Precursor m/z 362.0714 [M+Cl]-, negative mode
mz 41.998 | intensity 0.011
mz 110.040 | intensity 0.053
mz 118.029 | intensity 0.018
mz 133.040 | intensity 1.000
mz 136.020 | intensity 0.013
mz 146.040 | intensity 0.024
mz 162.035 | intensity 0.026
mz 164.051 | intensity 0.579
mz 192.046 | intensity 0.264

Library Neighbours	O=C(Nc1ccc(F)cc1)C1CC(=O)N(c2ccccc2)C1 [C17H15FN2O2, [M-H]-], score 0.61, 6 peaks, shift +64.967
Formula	C17H14FN3O3
Smiles	N(C(=O)CCC(=O)Nc1ccc(F)cc1)c1noc2ccccc12
Instrument	Orbitrap ID-X
Collision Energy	60% (normalized)
